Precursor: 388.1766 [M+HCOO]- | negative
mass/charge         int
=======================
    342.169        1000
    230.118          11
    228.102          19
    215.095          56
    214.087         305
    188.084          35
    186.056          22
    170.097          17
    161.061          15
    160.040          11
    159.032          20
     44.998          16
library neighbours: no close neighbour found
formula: C20H25NO4
fragments: 342.169 C20H24NO4-; 215.095 C13H13NO2-; 214.087 C13H12NO2-; 188.084 C12H12O2-
name: Cilomilast
smiles: COc1ccc(C2(C#N)CCC(C(=O)O)CC2)cc1OC1CCCC1
instrument: Orbitrap ID-X
collision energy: stepped or merged NCE 15/20/60
